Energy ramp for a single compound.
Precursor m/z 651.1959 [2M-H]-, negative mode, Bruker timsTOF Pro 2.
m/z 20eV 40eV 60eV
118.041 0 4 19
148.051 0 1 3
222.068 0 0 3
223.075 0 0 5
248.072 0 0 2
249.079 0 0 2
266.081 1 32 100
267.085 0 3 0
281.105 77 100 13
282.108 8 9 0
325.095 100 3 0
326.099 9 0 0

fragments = 325.095 C16H13N4O4-, 281.105 C15H13N4O2-, 118.041 C6H4N3-
formula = C16H14N4O4
smiles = COc1ccc(C(NC(=O)c2ccc3nncn3c2)C(=O)O)cc1
